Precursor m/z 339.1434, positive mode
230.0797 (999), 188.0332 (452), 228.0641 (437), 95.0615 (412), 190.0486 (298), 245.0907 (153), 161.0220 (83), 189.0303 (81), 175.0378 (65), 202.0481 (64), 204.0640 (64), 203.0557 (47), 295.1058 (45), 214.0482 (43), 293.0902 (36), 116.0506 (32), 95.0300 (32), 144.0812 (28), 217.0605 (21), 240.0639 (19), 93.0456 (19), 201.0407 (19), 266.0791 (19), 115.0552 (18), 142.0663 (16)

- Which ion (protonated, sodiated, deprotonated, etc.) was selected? [M+H]+
- Anyone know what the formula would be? C16H17F3N4O
- Annotated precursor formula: C16H18F3N4O+
- Exercise: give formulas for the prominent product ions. 245.0907 C11H12F3N2O+, 230.0797 C11H11F3NO+, 228.0641 C11H9F3NO+, 202.0481 C9H7F3NO+, 190.0486 C8H7F3NO+, 188.0332 C8H5F3NO+, 175.0378 C8H6F3O+, 161.0220 C7H4F3O+
- Unsaturation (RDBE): 9
- Putative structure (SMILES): n1cncc(CNC2CCN(c3cccc(OC(F)(F)F)c3)C2)c1
- Which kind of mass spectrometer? Bruker timsTOF Pro 2
- CE: 40 eV
- CCS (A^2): 164.6
